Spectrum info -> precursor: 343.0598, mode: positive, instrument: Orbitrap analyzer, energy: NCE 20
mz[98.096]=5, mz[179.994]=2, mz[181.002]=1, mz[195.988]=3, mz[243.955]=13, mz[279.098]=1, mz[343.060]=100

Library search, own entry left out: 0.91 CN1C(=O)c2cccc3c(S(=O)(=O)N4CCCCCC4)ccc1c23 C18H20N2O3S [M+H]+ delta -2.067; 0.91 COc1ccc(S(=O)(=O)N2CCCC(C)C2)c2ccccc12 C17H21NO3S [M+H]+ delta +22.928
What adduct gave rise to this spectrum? [M+H]+
Monoisotopic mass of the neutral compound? 342.0530
Elemental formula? C14H18N2O2S3
Propose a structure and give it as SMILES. Cc1nc(-c2ccc(S(=O)(=O)N3CCC(C)CC3)s2)cs1
